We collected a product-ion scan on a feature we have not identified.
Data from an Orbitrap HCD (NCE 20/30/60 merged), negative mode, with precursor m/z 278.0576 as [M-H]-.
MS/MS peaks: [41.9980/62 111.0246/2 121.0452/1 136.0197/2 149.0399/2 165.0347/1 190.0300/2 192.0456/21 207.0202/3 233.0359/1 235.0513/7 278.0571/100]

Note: [M-H]- assumed; M = 278.0576 + 1.0073 = 279.0649 Da.
5 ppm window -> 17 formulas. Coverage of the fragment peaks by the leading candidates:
C7H11ClFN7O2 +0.7 ppm, 99%
C8H15ClN5O2P -1.1 ppm, 95%
C12H10FN3O4 -2.4 ppm, 100%
C11H13F3NO2P +4.6 ppm, 88%
Peak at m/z 121.0452: consistent with C8H6F- from C12H10FN3O4, impossible for C7H11ClFN7O2.
Fragment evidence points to C12H10FN3O4; deviation -2.4 ppm, 9 rings plus double bonds.
Going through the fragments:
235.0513 C11H8FN2O3-, loss of isocyanic acid (CHNO)
192.0456 C10H7FNO2-, loss of C2H2N2O2
41.9980 CNO-, loss of C11H9FN2O3; cyanate
Identify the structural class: Azolidines / Imidazolidines
The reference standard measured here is Fidarestat, C12H10FN3O4, O=C(N)C1CC2(NC(=O)NC2=O)c2cc(F)ccc2O1.
